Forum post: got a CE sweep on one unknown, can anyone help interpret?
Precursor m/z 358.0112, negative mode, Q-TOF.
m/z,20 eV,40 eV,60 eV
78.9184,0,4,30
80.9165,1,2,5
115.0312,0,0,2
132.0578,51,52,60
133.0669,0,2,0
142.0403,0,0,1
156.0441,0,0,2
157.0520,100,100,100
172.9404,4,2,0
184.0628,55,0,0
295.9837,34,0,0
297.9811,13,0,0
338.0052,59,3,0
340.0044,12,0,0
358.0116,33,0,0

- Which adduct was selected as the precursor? [M-H]-
- Which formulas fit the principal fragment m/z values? 338.0052 C15H9BrN5-; 295.9837 C14H7BrN3-; 184.0628 C9H6N5-; 157.0520 C8H5N4-; 78.9184 Br-
- Elemental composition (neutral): C15H11BrFN5
- Best-matching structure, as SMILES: NC1=Nc2nc3ccccc3n2C(c2ccc(Br)cc2F)N1
- So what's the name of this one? 13-(4-bromo-2-fluorophenyl)-1,8,10,12-tetraazatricyclo[7.4.0.0,2,7]trideca-2,4,6,8,10-pentaen-11-amine
